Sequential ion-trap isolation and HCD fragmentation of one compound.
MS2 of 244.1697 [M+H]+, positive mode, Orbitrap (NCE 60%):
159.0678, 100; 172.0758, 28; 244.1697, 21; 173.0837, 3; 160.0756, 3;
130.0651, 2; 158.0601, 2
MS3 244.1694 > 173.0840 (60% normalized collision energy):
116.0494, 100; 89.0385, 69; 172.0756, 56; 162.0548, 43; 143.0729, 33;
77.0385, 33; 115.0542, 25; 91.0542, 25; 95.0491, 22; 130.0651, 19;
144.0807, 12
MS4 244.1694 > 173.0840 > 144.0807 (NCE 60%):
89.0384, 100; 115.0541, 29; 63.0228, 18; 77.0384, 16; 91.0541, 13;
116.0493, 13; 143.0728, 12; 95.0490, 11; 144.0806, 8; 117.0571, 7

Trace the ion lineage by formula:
C16H22NO+ -(C5H11)-> C11H11NO+ -(CHO)-> C10H10N+
Question: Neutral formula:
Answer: C16H21NO
Question: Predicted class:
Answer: Organoheterocyclic compounds / Quinolines and derivatives
Question: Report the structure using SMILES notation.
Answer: CCCCCCCc1cc(=O)c2ccccc2[nH]1
Question: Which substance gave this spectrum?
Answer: 2-heptylquinolin-4(1H)-one
Question: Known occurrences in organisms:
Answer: Ruta graveolens, Pseudomonas aeruginosa
